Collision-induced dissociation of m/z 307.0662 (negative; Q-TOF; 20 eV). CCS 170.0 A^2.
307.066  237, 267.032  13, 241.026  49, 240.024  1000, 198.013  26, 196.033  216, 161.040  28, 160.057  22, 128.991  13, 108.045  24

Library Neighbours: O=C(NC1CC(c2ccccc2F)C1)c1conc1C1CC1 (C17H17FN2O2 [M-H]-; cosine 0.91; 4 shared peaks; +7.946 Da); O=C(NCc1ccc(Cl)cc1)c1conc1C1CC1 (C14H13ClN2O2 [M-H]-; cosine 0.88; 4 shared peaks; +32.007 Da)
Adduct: [M-H]-
Candidate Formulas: C15H14ClFN2O2 (+2.2 ppm), C10H15Cl2FN6 (+5.0 ppm), C11H20Cl2F2O3 (-7.4 ppm), C16H9FN4O2 (+8.2 ppm); 66 CHNOPSFCl formulas within 10 ppm
Formula: C15H14ClFN2O2
Rdbe: 9
Smiles: CC(NC(=O)c1conc1C1CC1)c1ccc(F)cc1Cl
